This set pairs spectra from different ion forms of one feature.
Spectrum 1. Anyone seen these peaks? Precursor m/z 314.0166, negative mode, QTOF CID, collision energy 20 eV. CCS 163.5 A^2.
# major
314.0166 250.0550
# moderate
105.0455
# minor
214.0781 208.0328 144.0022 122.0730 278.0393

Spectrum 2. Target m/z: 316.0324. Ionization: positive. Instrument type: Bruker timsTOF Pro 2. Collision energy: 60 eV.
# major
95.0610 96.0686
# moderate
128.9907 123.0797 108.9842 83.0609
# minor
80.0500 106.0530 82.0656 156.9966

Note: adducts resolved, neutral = 315.0239 from 314.0166 as [M-H]-, 315.0251 from 316.0324 as [M+H]+.
Formula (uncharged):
C12H11ClFN3O2S
For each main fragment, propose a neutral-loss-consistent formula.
from the [M-H]- precursor, 105.0455 C6H5N2-
SMILES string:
Cc1cc(C)nc(NS(=O)(=O)c2cc(F)ccc2Cl)n1
